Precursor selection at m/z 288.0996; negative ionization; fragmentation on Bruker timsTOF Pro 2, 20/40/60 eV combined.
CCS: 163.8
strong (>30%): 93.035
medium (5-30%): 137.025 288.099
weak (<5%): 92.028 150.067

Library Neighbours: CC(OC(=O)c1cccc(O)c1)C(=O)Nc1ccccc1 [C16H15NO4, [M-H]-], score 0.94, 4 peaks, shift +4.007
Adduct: [M-H]-
Formula: C14H15N3O4
Smiles: c1cc(C(=O)O)ccc1OCCNC(=O)c1cnn(C)c1
